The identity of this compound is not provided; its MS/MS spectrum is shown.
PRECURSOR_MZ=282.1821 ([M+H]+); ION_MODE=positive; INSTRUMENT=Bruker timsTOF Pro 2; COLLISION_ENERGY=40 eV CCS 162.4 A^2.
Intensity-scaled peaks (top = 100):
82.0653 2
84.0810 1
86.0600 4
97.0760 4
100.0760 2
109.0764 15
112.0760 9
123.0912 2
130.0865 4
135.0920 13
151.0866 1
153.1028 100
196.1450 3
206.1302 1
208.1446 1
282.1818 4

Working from [M+H]+: M = 282.1821 - 1.0073 = 281.1748 Da.
10 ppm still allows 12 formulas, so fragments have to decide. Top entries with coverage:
C14H23N3O3 +3.1 ppm, 99%
C12H20FN7 -5.7 ppm, 22%
C8H24N7O2P +6.8 ppm, 18%
Peak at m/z 130.0865: consistent with C6H12NO2+ from C14H23N3O3, impossible for C12H20FN7.
Given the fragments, C14H23N3O3 is the most plausible formula (+3.1 ppm; RDBE 5).
What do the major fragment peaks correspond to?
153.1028 C8H13N2O+, loss of C6H11NO2
135.0920 C8H11N2+, loss of C6H13NO3
130.0865 C6H12NO2+, loss of C8H12N2O
112.0760 C6H10NO+, loss of C8H14N2O2
109.0764 C6H9N2+, loss of C8H15NO3
97.0760 C5H9N2+, loss of C9H15NO3
86.0600 C4H8NO+, loss of C10H16N2O2
Which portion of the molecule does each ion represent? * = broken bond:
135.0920 *CC(*)Cn1nc(C)cc1C
109.0764 *Cn1nc(C)cc1C
97.0760 *n1nc(C)cc1C
86.0600 *C1CN(*)CCO1
Solution: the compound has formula C14H23N3O3 and SMILES CCOCC(=O)N1CCOC(Cn2nc(C)cc2C)C1.
